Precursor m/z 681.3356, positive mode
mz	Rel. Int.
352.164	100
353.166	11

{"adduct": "[2M+Na]+", "neutral_mass": "329.1739", "formula": "C18H23N3O3", "rdbe": "9", "instrument": "Bruker timsTOF Pro 2", "collision_energy": "stepped 20/40/60 eV", "ccs": "251.7"}
